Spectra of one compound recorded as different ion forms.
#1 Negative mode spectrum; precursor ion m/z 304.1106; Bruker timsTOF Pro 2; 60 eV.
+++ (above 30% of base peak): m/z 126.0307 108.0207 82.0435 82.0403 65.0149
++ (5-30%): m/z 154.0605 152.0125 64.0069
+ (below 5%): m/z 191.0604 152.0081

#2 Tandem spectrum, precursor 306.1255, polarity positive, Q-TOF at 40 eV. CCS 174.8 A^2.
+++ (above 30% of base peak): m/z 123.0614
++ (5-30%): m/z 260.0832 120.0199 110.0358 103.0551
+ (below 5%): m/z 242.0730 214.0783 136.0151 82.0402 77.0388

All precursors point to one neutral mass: 305.1179 from 304.1106 as [M-H]-, 305.1182 from 306.1255 as [M+H]+.
Q: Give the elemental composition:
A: C15H16FN3O3
Q: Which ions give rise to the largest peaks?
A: from the [M+H]+ precursor, 260.0832 C13H11FN3O2+; 242.0730 C13H9FN3O+; 123.0614 C8H8F+
Q: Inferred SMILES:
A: CCOC(=O)c1cc(NC(=O)C(C)c2cccc(F)c2)[nH]n1
